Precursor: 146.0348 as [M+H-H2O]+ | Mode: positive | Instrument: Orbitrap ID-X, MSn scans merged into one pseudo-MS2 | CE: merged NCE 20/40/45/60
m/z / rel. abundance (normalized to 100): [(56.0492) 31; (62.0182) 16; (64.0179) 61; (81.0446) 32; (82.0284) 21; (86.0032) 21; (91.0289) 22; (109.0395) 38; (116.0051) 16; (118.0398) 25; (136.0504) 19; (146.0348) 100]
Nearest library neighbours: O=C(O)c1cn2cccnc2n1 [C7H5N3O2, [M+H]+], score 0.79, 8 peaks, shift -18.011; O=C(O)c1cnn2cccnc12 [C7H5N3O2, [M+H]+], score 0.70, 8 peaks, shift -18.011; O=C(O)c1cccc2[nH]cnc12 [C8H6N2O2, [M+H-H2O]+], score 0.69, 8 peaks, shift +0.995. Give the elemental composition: C7H5N3O2. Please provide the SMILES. O=C(O)c1ncn2cccnc12.
